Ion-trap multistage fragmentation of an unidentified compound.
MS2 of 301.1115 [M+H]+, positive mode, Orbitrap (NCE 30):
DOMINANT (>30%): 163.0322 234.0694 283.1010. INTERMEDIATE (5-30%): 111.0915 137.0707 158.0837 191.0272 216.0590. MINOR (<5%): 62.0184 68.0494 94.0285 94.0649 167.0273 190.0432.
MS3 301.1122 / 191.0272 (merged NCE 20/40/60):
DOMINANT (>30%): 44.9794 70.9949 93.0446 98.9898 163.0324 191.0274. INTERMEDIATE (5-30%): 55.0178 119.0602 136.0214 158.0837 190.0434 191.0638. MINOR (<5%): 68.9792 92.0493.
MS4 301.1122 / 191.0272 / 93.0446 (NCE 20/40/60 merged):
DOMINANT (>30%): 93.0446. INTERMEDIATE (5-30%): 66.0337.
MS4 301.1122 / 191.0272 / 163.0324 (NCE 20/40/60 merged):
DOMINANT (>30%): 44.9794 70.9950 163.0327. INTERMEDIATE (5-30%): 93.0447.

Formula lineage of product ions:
C15H17N4OS+, minus C6H10N2 gives C9H7N2OS+, minus CO gives C8H7N2S+
Question: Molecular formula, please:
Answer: C15H16N4OS
Question: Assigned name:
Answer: N-[2-(1H-pyrrol-1-yl)ethyl]-2-[2-(1H-pyrrol-1-yl)-1,3-thiazol-4-yl]acetamide
Question: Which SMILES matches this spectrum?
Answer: O=C(Cc1csc(-n2cccc2)n1)NCCn1cccc1
